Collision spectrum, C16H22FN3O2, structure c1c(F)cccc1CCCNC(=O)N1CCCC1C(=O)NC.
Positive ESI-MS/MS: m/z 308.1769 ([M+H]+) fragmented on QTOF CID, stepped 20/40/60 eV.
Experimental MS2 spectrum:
tall (30-100%):
70.065 [C4H8N+] 129.103 [C6H13N2O+]
medium (5-30%):
249.140 [C14H18FN2O+] 277.135 [C15H18FN2O2+]
short (0-5%):
155.082 [C7H11N2O2+]
